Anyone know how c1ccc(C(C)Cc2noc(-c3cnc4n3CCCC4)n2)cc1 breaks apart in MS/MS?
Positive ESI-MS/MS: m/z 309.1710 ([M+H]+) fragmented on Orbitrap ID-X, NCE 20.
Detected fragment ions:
strong (>30%): 309.171 191.093
medium (5-30%): 123.092 267.124
